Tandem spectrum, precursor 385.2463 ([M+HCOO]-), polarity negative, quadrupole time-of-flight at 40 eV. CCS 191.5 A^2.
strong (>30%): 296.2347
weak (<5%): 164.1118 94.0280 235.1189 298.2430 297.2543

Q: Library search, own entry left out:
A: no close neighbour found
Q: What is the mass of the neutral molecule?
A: 340.2474
Q: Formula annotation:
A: C17H32N4O3
Q: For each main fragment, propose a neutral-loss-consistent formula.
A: 296.2347 C16H30N3O2-, 235.1189 C11H15N4O2-
Q: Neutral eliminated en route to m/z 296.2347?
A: C2H3NO3
Q: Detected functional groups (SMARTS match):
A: amide, tertiary amine, urea, morpholine
Q: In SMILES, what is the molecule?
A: CC1(C)CN(C2(CNC(=O)CCNC(N)=O)CCCCC2)CCO1
Q: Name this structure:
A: 3-(carbamoylamino)-N-{[1-(2,2-dimethylmorpholin-4-yl)cyclohexyl]methyl}propanamide
